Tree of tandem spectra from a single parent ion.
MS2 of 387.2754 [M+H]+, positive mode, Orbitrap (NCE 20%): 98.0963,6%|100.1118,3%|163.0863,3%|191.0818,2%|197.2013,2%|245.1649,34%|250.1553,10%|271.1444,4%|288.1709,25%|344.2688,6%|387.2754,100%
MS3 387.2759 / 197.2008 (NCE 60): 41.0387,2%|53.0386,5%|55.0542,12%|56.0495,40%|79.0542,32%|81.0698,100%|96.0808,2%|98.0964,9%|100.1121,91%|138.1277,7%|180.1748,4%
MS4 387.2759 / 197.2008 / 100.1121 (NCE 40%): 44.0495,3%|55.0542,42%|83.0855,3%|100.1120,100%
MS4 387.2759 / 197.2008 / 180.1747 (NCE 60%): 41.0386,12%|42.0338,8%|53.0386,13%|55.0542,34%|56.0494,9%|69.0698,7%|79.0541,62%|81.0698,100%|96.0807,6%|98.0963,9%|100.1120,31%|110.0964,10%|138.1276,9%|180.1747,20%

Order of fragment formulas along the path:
C22H35N4O2+, minus C10H10N2O2 gives C12H25N2+, minus C6H11N gives C6H14N+
C22H35N4O2+, minus C10H10N2O2 gives C12H25N2+, minus H3N gives C12H22N+
Question: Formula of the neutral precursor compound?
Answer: C22H34N4O2
Question: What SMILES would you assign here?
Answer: CC1CCN(C2CCC(NC(=O)C(Cc3ccccc3)NC(N)=O)CC2)CC1
